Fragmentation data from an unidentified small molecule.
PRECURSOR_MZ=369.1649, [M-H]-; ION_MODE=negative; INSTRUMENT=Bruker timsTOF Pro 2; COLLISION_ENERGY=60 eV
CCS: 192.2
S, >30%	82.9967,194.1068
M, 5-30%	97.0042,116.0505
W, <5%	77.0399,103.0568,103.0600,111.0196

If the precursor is [M-H]-, then M = 369.1649 + 1.0073 = 370.1722 Da.
Mass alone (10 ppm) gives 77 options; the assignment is C21H26N2O2S, error +1.8 ppm, RDBE 10.
So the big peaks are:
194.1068 C10H14N2O2-, loss of C11H11S
116.0505 C8H6N-, loss of C13H19NO2S
82.9967 C4H3S-, loss of C17H22N2O2
Bond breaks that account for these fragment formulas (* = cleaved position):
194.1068 *C(=O)NC(*)C(=O)NCC1CCCCC1
116.0505 *NC(*)Cc1ccccc1
82.9967 *c1cccs1
Spectrum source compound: O=C(NC(Cc1ccccc1)C(=O)NCC1CCCCC1)c1cccs1, C21H26N2O2S.
